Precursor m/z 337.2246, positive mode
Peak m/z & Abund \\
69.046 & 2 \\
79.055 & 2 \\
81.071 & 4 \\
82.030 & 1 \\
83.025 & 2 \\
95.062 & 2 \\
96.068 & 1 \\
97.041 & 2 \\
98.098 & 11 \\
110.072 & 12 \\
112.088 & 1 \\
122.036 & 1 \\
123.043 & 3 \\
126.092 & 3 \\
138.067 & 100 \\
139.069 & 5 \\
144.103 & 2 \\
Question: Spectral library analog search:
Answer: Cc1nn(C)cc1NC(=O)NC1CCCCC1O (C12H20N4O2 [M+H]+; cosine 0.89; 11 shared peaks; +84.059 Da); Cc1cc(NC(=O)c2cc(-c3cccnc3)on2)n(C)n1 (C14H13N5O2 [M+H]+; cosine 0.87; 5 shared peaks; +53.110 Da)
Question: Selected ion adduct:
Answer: [M+H]+
Question: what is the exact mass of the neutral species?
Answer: 336.2161
Question: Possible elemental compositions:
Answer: C16H33ClN2O3 (-1.9 ppm), C17H28N4O3 (+3.5 ppm), C15H30F2N4S (+4.2 ppm), C17H31ClF2N2 (+8.7 ppm); 18 CHNOPSFCl formulas within 10 ppm
Question: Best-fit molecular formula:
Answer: C17H28N4O3
Question: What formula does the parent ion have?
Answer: C17H29N4O3+
Question: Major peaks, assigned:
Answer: 138.067 C6H8N3O+, 126.092 C7H12NO+, 110.072 C5H8N3+, 98.098 C6H12N+, 81.071 C6H9+
Question: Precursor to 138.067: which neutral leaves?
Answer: C11H21NO2
Question: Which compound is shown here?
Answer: tert-butyl 1-[(1,3-dimethyl-1H-pyrazol-5-yl)carbamoyl]-6-methylpiperidine-3-carboxylate
Question: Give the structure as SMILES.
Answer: c1c(C)nn(C)c1NC(=O)N1CC(C(=O)OC(C)(C)C)CCC1C
Question: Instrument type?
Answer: Bruker timsTOF Pro 2
Question: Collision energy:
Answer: 60 eV
Question: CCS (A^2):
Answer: 184.4
